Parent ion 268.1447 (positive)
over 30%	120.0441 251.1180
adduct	[M+H]+
formula	C16H17N3O
fragments	251.1180 C16H15N2O+; 120.0441 C7H6NO+
smiles	Cc1cncc(C(=O)NC2Cc3ccccc3C2N)c1
instrument	Orbitrap ID-X
collision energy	15% (normalized)
